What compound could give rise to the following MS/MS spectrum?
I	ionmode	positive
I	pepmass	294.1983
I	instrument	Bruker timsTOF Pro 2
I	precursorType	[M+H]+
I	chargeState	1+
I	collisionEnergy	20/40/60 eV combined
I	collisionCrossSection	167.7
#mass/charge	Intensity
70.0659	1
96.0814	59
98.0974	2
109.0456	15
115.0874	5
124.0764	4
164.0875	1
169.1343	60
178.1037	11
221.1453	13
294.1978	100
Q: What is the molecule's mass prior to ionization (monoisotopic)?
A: 293.1903
Q: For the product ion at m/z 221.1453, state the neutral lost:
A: C3H7NO
Q: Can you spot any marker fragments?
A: 109.0456 = fluorobenzyl
Q: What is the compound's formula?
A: C16H24FN3O
Q: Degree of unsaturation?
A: 6
Q: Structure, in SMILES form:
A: CN(C)C(=O)CN1CCC(NCc2ccccc2F)CC1
